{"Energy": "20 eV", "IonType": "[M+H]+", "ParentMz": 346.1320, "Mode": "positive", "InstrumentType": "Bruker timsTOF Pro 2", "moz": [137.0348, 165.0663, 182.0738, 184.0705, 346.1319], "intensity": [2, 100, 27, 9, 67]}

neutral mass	345.1244
formula	C18H20ClN3O2
fragments	182.0738 C10H13ClN+, 165.0663 C8H9N2O2+
smiles	CCn1cc(NC(=O)N2CC(Cc3ccccc3Cl)C2)ccc1=O
